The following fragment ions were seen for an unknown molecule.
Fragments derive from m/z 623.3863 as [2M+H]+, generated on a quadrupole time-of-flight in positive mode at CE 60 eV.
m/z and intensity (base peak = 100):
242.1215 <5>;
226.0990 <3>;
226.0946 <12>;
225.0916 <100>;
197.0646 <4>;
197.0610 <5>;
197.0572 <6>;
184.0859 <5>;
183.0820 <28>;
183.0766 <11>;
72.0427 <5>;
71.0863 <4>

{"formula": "C20H25NO2", "smiles": "CCC(C)(C)NC(=O)CCOc1ccccc1-c1ccccc1"}
